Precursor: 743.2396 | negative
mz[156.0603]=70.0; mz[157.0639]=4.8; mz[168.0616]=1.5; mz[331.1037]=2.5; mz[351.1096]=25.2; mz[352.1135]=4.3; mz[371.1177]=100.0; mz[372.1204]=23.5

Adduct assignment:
[2M-H]-
Which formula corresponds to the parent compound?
C16H19F3N4OS
Interpreted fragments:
351.1096 C16H17F2N4OS-; 156.0603 C6H10N3S-
Translate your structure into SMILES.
FC(F)(F)C(Cc1ccccc1)NC(=O)Nc1nnc(C(C)(C)C)s1
Substance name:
3-(5-tert-butyl-1,3,4-thiadiazol-2-yl)-1-(1,1,1-trifluoro-3-phenylpropan-2-yl)urea
Instrument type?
Bruker timsTOF Pro 2
Which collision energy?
40 eV
CCS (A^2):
259.3
